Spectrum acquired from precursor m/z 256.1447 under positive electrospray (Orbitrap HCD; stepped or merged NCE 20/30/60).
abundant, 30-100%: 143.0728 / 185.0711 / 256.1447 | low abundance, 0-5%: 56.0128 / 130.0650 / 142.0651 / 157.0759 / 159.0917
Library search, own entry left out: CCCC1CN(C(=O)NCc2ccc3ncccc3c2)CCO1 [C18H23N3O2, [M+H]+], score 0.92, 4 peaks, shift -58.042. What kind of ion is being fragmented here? [M+H]+. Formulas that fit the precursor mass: C7H19ClFN7 (-0.1 ppm), C15H17N3O (+1.0 ppm), C12H18FN3O2 (-3.5 ppm), C7H21N5O3S (+3.6 ppm). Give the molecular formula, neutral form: C15H17N3O. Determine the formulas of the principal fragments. 185.0711 C11H9N2O+; 159.0917 C10H11N2+; 143.0728 C10H9N+; 142.0651 C10H8N+; 130.0650 C9H8N+. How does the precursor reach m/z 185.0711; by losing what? C4H9N. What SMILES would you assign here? c12ccc(CNC(=O)NCC3CC3)cc1cccn2.
